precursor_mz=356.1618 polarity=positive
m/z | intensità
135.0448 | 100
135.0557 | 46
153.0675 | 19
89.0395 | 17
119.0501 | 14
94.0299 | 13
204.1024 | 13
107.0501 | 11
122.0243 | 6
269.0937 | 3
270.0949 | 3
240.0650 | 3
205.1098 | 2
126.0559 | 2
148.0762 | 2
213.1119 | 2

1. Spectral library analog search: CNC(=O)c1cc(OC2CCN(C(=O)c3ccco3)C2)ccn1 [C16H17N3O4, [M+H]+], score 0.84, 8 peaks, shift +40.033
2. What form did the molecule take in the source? [M+H]+
3. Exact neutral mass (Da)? 355.1532
4. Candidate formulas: C17H18FN7O (-3.3 ppm), C10H23FN7O4P (+3.4 ppm), C19H21N3O4 (+3.7 ppm), C16H22F5NO2 (-7.2 ppm), C11H20F3N7O3 (-9.7 ppm); 58 CHNOPSFCl formulas within 10 ppm
5. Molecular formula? C19H21N3O4
6. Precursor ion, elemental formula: C19H22N3O4+
7. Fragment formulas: 153.0675 C7H9N2O2+; 135.0557 C7H7N2O+; 135.0448 C8H7O2+; 119.0501 C8H7O+; 89.0395 C7H5+
8. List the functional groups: amide, alcohol, benzene ring, pyridine, pyrrolidine
9. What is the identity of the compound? 4-({1-[3-(hydroxymethyl)benzoyl]pyrrolidin-3-yl}oxy)-N-methylpyridine-2-carboxamide
10. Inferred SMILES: CNC(=O)c1cc(OC2CCN(C(=O)c3cccc(CO)c3)C2)ccn1
11. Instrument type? Bruker timsTOF Pro 2
12. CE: 40 eV
